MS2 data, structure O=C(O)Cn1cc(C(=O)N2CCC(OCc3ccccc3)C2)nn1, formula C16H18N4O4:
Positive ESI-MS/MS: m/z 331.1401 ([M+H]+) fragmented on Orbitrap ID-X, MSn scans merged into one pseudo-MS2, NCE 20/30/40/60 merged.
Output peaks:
m/z;rel. int.
51.0229;4.2
55.0177;2.1
63.0229;4.6
65.0385;39.1
70.0649;2.9
82.0285;9.0
91.0540;100.0
114.0547;4.6
128.0340;7.2
176.1069;3.3
178.1225;2.5
218.1174;2.0
239.0774;2.7
331.1397;3.3
